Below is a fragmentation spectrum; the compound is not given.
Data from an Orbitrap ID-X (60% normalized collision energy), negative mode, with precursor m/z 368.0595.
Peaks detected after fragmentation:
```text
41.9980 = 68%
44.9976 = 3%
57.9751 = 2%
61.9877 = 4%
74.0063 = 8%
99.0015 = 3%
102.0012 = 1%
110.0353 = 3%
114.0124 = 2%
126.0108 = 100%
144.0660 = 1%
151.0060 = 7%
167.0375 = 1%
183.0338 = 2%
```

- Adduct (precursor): [M+HCOO]-
- Which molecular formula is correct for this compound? C13H14ClN5OS
- Structure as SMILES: Cc1nnc(N2CC(NC(=O)Nc3cccc(Cl)c3)C2)s1
